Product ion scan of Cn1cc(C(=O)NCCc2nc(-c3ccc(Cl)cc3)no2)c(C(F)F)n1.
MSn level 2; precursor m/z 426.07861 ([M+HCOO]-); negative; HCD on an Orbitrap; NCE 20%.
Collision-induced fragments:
mz_array = [44.99771,174.04767,193.01666,380.07278]
intensity_array = [30,100,73,13]
ann = ["","","","C16H13ClF2N5O2-"]
